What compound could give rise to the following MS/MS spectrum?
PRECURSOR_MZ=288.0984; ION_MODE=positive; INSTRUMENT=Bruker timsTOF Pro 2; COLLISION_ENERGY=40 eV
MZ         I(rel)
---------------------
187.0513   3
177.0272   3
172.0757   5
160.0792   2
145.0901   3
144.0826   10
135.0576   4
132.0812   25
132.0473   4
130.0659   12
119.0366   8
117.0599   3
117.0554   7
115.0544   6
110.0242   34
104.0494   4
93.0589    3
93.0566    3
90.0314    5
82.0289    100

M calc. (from [M+H]+): 288.0984 - 1.0073 = 287.0911 Da
35 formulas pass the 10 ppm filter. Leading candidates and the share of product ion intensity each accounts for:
C14H13N3O4 +1.8 ppm, 99%
C11H14FN3O5 -2.2 ppm, 98%
C12H18NO5P -4.0 ppm, 99%
C8H14N7O3P +5.4 ppm, 99%
C11H17N3O4S -9.9 ppm, 99%
Result: C14H13N3O4 (+1.8 ppm, RDBE 10). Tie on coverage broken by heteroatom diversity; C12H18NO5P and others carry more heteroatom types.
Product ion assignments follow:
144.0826 C10H10N+, loss of C4H4N2O4
132.0812 C9H10N+, loss of C5H4N2O4
130.0659 C9H8N+, loss of C5H6N2O4
119.0366 C7H5NO+, loss of C7H9N2O3
115.0544 C9H7+, loss of C5H7N3O4
110.0242 C5H4NO2+, loss of C9H10N2O2
82.0289 C4H4NO+, loss of C10H10N2O3
Fragment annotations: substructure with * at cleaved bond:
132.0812 *c1cccc2c1CCCN2*
130.0659 *c1cccc2c1CCCN2*
110.0242 *C(=O)c1cc(C)no1
82.0289 *c1cc(C)no1
Identity: 1-(3-methyl-1,2-oxazole-5-carbonyl)-5-nitro-1,2,3,4-tetrahydroquinoline, C14H13N3O4, structure Cc1cc(C(=O)N2CCCc3c2cccc3[N+](=O)[O-])on1.
